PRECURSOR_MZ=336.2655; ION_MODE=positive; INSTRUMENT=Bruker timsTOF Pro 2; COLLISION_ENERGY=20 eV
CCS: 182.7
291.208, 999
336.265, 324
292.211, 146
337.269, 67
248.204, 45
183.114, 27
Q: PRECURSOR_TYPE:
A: [M+H]+
Q: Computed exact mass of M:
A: 335.2573
Q: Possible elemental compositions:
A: C19H33N3O2 (+2.8 ppm), C14H34ClN7 (+5.4 ppm), C16H37N3O2S (-7.2 ppm); 10 CHNOPSFCl formulas within 10 ppm
Q: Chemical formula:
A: C19H33N3O2
Q: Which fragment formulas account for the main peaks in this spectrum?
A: 291.208 C17H27N2O2+, 248.204 C16H26NO+
Q: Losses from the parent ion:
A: C2H7N (dimethylamine or ethylamine) to 291.208
Q: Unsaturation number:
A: 5
Q: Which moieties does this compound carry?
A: amide; urea; piperidine
Q: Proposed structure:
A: C1CN(C(=O)N(C)C)CCC1C(=O)N(CC=C)CC1CCCCC1
